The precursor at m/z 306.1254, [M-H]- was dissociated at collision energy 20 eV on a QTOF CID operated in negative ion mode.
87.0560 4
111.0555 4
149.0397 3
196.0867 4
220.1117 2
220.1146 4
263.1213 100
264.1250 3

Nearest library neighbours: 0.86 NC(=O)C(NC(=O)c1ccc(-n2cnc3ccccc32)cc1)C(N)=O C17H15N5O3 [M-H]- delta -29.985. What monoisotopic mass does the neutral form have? 307.1332. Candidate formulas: C12H22ClF4NO (+0.2 ppm), C15H18FN3O3 (-1.8 ppm), C16H22NO3P (-3.4 ppm), C13H17F4N3O (+6.2 ppm), C11H22FN5S2 (+8.5 ppm); 32 CHNOPSFCl formulas within 10 ppm. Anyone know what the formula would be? C15H18FN3O3. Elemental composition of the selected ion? C15H17FN3O3-. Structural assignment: Cc1c(C(C)NC(=O)C(C)NC(N)=O)oc2ccc(F)cc12. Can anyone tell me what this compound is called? 2-(carbamoylamino)-N-[1-(5-fluoro-3-methyl-1-benzofuran-2-yl)ethyl]propanamide.
